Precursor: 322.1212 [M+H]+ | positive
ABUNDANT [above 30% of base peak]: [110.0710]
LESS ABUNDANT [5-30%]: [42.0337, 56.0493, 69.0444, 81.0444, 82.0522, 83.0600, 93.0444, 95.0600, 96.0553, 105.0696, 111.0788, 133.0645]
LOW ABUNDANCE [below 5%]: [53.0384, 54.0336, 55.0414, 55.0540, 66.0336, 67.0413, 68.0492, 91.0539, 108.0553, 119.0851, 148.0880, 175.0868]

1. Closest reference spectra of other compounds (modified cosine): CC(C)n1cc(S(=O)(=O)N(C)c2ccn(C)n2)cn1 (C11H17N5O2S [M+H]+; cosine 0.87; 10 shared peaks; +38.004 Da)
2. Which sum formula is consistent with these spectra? C15H19N3O3S
3. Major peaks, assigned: 133.0645 C9H9O+, 110.0710 C5H8N3+, 83.0600 C4H7N2+
4. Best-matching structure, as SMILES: CC1(C)Cc2cc(S(=O)(=O)N(C)c3ccn(C)n3)ccc2O1
5. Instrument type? Orbitrap ID-X
6. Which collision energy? NCE 60
